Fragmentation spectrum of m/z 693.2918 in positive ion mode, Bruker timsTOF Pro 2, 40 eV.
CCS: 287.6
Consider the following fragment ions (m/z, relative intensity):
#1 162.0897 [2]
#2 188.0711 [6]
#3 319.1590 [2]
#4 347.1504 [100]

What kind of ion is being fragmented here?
[2M+H]+
Which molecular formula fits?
C20H18N4O2
Report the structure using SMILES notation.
O=C1Nc2ccc(C(=O)Nc3ccc(-c4cc[nH]n4)cc3)cc2C1(C)C
